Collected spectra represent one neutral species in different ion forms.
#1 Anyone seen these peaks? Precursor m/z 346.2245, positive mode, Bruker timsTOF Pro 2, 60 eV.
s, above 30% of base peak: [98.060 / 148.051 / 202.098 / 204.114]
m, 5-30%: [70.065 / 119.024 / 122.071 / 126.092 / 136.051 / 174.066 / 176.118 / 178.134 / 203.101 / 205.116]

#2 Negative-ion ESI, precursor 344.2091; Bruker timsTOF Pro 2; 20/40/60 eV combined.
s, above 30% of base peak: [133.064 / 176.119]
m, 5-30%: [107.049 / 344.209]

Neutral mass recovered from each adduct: 345.2172 from 346.2245 as [M+H]+; 345.2164 from 344.2091 as [M-H]-.
formula	C18H27N5O2
fragments	from the [M+H]+ precursor, 204.114 C11H14N3O+, 202.098 C11H12N3O+, 174.066 C9H8N3O+, 148.051 C7H6N3O+, 98.060 C5H8NO+
smiles	O=C(NCCCN1CCCC1=O)Nc1ccc(N2CCCCC2)nc1
name	3-[3-(2-oxopyrrolidin-1-yl)propyl]-1-[6-(piperidin-1-yl)pyridin-3-yl]urea
